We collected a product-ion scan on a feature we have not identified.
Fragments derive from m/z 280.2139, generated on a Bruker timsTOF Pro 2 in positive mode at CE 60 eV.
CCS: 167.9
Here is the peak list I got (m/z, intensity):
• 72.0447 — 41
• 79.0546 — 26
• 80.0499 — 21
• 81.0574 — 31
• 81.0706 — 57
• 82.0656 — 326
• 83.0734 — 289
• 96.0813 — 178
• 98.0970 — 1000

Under [M+H]+, neutral M equals 280.2139 - 1.0073 = 279.2066 Da.
10 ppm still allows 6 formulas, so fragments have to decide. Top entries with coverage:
C11H26FN5O2 -1.5 ppm, 69%
C14H25N5O +2.6 ppm, 100%
C12H30N3O2P -3.4 ppm, 69%
The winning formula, C14H25N5O, shows a +2.6 ppm deviation and RDBE 5.
Main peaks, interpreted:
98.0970 C6H12N+, loss of C8H14N4O
96.0813 C6H10N+, loss of C8H16N4O
83.0734 C5H9N+, loss of C9H17N4O
82.0656 C5H8N+, loss of C9H18N4O
81.0706 C6H9+, loss of C8H17N5O
Best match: CC(C)c1nncn1CCNC(=O)C1NCCC1(C)C [C14H25N5O]
